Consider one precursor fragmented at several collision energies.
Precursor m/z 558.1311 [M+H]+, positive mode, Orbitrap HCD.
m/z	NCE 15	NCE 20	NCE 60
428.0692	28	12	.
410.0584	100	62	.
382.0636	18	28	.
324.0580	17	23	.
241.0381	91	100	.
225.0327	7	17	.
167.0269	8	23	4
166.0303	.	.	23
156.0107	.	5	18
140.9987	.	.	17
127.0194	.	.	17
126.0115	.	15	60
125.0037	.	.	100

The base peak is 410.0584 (C15H16N5O5S2+) when the collision energy is low and 125.0037 (C4H3N3S+) when it is high.
formula	C21H27N5O9S2
smiles	COCC1=C(C(=O)OC(C)OC(=O)OC(C)C)N2C(=O)C(NC(=O)C(=NOC)c3csc(N)n3)C2SC1
name	cefpodoxime proxetil
